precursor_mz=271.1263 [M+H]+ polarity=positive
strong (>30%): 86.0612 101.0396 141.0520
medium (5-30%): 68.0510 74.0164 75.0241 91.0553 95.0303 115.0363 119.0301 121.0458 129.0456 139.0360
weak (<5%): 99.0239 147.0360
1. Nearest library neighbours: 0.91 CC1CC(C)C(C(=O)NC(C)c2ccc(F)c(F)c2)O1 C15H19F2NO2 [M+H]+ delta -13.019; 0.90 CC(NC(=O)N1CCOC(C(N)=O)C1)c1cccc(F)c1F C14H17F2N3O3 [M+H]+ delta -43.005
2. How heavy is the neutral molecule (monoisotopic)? 270.1180
3. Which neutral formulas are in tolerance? C13H16F2N2O2 (+3.8 ppm), C16H15FN2O (+8.1 ppm), C6H13F3N8O (+9.6 ppm); 22 CHNOPSFCl formulas within 10 ppm
4. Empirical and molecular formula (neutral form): C13H16F2N2O2
5. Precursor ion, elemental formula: C13H17F2N2O2+
6. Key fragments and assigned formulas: 141.0520 C8H7F2+, 139.0360 C8H5F2+, 115.0363 C6H5F2+, 86.0612 C4H8NO+, 68.0510 C4H6N+
7. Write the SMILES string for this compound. CC(NC(=O)C1CC(O)CN1)c1ccc(F)c(F)c1
8. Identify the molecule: N-[1-(3,4-difluorophenyl)ethyl]-4-hydroxypyrrolidine-2-carboxamide
9. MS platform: Bruker timsTOF Pro 2
10. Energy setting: 60 eV
11. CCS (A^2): 166.4
